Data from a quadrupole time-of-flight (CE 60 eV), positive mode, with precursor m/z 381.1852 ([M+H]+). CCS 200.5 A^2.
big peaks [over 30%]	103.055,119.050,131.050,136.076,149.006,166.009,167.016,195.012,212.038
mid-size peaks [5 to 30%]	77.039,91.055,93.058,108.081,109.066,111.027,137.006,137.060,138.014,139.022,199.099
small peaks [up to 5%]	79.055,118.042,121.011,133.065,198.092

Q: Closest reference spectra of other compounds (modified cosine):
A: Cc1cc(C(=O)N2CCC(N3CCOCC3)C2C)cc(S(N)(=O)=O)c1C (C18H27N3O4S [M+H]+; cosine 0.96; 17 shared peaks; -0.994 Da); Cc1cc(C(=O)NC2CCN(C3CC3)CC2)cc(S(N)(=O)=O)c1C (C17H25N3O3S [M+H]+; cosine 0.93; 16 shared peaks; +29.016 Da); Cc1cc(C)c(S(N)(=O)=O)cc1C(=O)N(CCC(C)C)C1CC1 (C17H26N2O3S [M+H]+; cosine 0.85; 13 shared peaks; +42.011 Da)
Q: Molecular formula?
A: C19H28N2O4S
Q: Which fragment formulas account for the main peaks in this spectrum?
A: 195.012 C9H7O3S+, 166.009 C8H6O2S+, 149.006 C8H5OS+, 131.050 C9H7O+, 103.055 C8H7+
Q: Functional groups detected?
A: amide; sulfonamide; benzene ring; piperidine
Q: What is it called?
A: 5-[4-(cyclopentyloxy)piperidine-1-carbonyl]-2,3-dimethylbenzene-1-sulfonamide
Q: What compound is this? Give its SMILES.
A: O(C1CCCC1)C1CCN(C(=O)c2cc(C)c(C)c(S(N)(=O)=O)c2)CC1
